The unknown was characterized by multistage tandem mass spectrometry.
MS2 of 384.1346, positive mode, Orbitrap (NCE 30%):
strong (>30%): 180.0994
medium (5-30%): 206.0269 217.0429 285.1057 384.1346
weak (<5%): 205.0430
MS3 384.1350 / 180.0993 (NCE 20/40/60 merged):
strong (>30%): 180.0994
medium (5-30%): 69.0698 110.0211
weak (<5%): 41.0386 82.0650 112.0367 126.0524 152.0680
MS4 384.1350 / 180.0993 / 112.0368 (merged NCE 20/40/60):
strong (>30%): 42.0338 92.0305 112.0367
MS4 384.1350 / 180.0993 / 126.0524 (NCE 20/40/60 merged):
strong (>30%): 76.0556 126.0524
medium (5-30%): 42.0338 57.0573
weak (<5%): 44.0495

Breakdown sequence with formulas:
C18H21F3N3OS+, minus C10H8N2OS gives C8H13F3N+, minus C5H8 gives C3H5F3N+
C18H21F3N3OS+, minus C10H8N2OS gives C8H13F3N+, minus C4H6 gives C4H7F3N+
Question: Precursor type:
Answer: [M+H]+
Question: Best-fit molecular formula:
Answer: C18H20F3N3OS
Question: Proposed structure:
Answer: O=C(NCC1CCN(CC(F)(F)F)CC1)c1csc(-c2ccccc2)n1
